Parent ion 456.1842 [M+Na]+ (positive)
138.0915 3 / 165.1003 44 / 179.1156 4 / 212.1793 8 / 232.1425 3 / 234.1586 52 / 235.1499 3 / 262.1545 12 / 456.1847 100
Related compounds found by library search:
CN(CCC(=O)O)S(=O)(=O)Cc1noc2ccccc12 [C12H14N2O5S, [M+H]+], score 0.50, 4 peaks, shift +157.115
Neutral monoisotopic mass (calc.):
433.1948
Best-fit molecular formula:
C21H28FN5O2S
Interpreted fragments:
234.1586 C11H21N3NaO+, 232.1425 C11H19N3NaO+, 179.1156 C8H16N2NaO+, 165.1003 C7H14N2NaO+
Substructures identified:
amide; tertiary amine; benzene ring; piperazine; thiazole; aryl fluoride
Connectivity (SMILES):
c1sc(NC(=O)CN2CCN(CC(=O)NCC(C)C)CC2)nc1-c1ccc(F)cc1
MS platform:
Bruker timsTOF Pro 2
Energy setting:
40 eV
Collision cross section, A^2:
220.1
